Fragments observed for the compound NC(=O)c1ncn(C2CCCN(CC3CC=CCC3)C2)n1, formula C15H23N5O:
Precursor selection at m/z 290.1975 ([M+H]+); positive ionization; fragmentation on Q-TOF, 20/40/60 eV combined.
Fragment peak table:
[67.055,8][C5H7+] [77.039,2][C6H5+] [84.081,19][C5H10N+] [91.055,2][C7H7+]
[93.070,5][C7H9+] [95.086,14][C7H11+] [98.097,19][C6H12N+] [124.113,3][C8H14N+]
[178.160,44][C12H20N+] [220.181,17] [247.192,2][C14H23N4+] [290.198,100][C15H24N5O+]
Collision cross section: 168.6
